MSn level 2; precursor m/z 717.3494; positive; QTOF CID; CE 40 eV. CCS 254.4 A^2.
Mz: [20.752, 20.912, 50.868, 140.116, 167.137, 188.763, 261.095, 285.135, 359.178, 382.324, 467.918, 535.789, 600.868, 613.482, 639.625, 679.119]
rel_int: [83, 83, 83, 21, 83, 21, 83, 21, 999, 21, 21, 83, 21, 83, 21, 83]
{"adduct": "[2M+H]+", "neutral_mass": "358.1715", "formula": "C20H26N2O2S", "fragments": "261.095 C15H17O2S+", "smiles": "N#CC1(CS(=O)(=O)N2CC(c3ccccc3)C3(CCC3)C2)CCCC1", "name": "1-[({8-phenyl-6-azaspiro[3.4]octan-6-yl}sulfonyl)methyl]cyclopentane-1-carbonitrile"}
